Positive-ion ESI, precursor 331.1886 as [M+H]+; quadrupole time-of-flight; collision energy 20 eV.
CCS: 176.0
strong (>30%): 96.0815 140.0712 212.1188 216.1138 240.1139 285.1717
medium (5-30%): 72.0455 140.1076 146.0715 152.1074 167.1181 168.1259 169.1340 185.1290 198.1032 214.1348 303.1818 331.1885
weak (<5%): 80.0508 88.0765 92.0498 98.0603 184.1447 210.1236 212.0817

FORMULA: C16H22N6O2
GROUPS: amide, alcohol, aniline nitrogen, benzene ring, piperidine
SMILES: CN(C)C(=O)CC1(O)CCCN(c2nnnn2-c2ccccc2)C1
